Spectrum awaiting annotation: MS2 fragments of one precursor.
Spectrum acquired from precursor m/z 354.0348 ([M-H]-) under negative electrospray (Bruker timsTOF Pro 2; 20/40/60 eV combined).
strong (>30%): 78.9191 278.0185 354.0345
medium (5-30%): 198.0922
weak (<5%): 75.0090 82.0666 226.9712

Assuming [M-H]-, subtracting the adduct gives 354.0348 + 1.0073 = 355.0421 Da for the neutral.
Elemental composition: C15H18BrNO4, +0.4 ppm, RDBE 7.
Interpreting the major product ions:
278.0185 C13H13BrNO-, loss of C2H4O3
198.0922 C13H12NO-, loss of C2H5BrO3
82.0666 C5H8N-, loss of C10H9BrO4
78.9191 Br-, loss of C15H17NO4; bromide
These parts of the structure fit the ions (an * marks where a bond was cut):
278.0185 *CC1(*)CCCN1C(=O)c1ccc(C)c(Br)c1
This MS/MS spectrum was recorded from COCC1(C(=O)O)CCCN1C(=O)c1ccc(C)c(Br)c1, which has the formula C15H18BrNO4.
